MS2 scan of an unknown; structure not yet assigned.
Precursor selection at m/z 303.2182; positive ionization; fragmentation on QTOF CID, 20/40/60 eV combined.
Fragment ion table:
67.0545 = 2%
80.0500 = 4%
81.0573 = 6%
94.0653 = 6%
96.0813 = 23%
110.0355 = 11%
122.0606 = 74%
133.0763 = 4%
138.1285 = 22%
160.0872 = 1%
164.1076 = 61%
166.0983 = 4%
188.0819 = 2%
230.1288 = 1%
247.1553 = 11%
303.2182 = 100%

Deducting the [M+H]+ adduct from the precursor gives 303.2182 - 1.0073 = 302.2109 Da.
With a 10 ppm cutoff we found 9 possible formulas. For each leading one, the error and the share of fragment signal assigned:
C17H26N4O +0.9 ppm, 100%
C14H27FN4O2 -2.9 ppm, 27%
C15H31N2O2P -4.6 ppm, 34%
C10H23FN10 +6.0 ppm, 34%
The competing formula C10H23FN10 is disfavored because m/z 166.0983, explained by C17H26N4O as C8H12N3O+, is not a subformula ion of it.
Chosen: C17H26N4O. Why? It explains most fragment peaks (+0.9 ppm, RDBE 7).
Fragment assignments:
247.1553 C13H19N4O+, loss of butene (C4H8)
166.0983 C8H12N3O+, loss of C9H15N
164.1076 C10H14NO+, loss of C7H13N3
138.1285 C9H16N+, loss of C8H11N3O
133.0763 C8H9N2+, loss of C9H18N2O
122.0606 C7H8NO+, loss of C10H19N3
110.0355 C4H4N3O+, loss of C13H23N
96.0813 C6H10N+, loss of C11H17N3O
94.0653 C6H8N+, loss of C11H19N3O
These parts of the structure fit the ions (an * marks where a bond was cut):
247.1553 *n1cc(NC(=O)c2cc(C)n(C(C)C)c2C)cn1
166.0983 *C(=O)Nc1cnn(CC(C)C)c1
164.1076 *C(=O)c1cc(C)n(C(C)C)c1C
138.1285 *c1cc(C)n(C(C)C)c1C
Spectrum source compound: N(C(=O)c1cc(C)n(C(C)C)c1C)c1cnn(CC(C)C)c1, C17H26N4O.
